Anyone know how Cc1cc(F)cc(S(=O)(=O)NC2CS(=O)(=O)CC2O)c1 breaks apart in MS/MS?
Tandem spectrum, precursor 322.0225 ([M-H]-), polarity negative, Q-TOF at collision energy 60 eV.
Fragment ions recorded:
Major (30-100%): 124.057; 109.046 [C7H6F-]; 93.002 [C2H5O2S-]; 89.040 [C7H5-]
Moderate (5-30%): 188.019 [C7H7FNO2S-]; 173.008 [C7H6FO2S-]; 125.041; 123.061; 104.050; 79.981 [H2NO2S-]; 78.987 [CH3O2S-]; 77.978 [CH2O2S-]; 63.963 [O2S-]
Minor (0-5%): 78.973 [HNO2S-]; 77.965 [NO2S-]
